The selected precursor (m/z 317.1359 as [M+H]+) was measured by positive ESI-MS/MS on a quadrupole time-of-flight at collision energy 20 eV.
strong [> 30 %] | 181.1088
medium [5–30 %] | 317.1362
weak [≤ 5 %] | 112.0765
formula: C14H16N6O3
smiles: c1ncn(CC2CN(Cc3nc(-c4ccoc4)no3)CCO2)n1
